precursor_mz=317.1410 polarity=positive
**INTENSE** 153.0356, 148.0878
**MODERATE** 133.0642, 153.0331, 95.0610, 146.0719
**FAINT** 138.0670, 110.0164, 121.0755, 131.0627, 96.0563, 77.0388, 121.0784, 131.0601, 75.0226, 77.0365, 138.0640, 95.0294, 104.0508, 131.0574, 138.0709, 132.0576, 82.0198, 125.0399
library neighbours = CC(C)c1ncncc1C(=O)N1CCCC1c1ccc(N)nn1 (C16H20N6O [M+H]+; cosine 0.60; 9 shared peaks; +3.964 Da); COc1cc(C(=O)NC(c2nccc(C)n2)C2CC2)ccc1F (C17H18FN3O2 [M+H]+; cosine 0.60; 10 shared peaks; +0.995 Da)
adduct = [M+H]+
formula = C16H17FN4O2
precursor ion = C16H18FN4O2+
smiles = COc1ccc(C(=O)N2CCCC2c2ccc(N)nn2)c(F)c1
instrument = Bruker timsTOF Pro 2
collision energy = 40 eV
ccs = 173.0
